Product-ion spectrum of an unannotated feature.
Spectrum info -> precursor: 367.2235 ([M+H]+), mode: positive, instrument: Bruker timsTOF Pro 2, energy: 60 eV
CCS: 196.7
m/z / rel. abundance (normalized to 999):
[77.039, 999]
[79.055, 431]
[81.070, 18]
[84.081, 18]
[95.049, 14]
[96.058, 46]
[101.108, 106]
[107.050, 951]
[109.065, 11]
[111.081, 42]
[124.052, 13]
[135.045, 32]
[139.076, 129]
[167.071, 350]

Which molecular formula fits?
C19H30N2O5
Compound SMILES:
COC(=O)c1oc(C(C)N2CCN(C(=O)OC(C)(C)C)C(C)C2)cc1C
